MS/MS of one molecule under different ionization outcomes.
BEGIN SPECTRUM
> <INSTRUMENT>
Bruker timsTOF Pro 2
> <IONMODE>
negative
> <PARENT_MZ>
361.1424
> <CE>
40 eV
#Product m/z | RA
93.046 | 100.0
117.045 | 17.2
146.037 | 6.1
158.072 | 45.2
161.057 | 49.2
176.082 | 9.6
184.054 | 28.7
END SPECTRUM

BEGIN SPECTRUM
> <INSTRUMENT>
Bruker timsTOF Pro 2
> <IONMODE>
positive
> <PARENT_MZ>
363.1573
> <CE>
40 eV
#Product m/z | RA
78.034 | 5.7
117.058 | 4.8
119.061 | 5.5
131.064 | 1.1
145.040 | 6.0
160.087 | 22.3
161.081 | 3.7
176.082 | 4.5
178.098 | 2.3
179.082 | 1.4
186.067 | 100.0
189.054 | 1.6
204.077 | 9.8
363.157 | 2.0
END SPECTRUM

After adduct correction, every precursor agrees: 362.1497 from 361.1424 as [M-H]-, 362.1500 from 363.1573 as [M+H]+.
- Deduce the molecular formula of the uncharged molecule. C19H18N6O2
- Fragmentation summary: from the [M+H]+ precursor, 204.077 C10H10N3O2+; 186.067 C10H8N3O+; 160.087 C9H10N3+; 145.040 C8H5N2O+; 78.034 C5H4N+
- Give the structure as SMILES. Cc1c(C(=O)Nc2ccc3oc(N(C)C)nc3c2)cnn1-c1ccccn1
- Name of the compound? N-[2-(dimethylamino)-1,3-benzoxazol-5-yl]-5-methyl-1-(pyridin-2-yl)-1H-pyrazole-4-carboxamide
